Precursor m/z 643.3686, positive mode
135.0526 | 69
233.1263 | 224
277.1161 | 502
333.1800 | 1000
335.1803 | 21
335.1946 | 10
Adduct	[2M+Na]+
Formula	C16H26N2O4
Fragments	277.1161 C12H18N2NaO4+, 233.1263 C11H18N2NaO2+, 135.0526 C5H8N2NaO+
Smiles	CCC(CC)(C(=O)NCc1cc(C)on1)C(=O)OC(C)(C)C
Instrument	Bruker timsTOF Pro 2
Collision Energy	stepped 20/40/60 eV
Ccs	260.4
